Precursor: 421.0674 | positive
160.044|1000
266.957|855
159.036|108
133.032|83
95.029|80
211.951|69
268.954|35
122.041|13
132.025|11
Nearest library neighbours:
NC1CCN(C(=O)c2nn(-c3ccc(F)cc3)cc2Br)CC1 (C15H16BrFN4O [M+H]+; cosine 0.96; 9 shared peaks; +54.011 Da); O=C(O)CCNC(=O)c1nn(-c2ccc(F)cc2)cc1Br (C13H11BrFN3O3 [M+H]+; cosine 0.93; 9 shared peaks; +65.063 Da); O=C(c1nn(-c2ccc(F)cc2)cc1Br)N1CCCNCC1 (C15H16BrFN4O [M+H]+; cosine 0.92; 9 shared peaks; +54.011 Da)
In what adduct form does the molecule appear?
[M+H]+
Based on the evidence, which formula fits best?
C18H18BrFN4O2
Key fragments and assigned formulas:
266.957 C10H5BrFN2O+; 160.044 C9H5FN2+; 159.036 C9H4FN2+; 95.029 C6H4F+
Which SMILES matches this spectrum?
O=C1CC2(CCN(C(=O)c3nn(-c4ccc(F)cc4)cc3Br)CC2)CN1
Exam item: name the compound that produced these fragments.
8-[4-bromo-1-(4-fluorophenyl)-1H-pyrazole-3-carbonyl]-2,8-diazaspiro[4.5]decan-3-one
Which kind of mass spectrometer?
Bruker timsTOF Pro 2
CE:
60 eV
CCS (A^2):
193.8
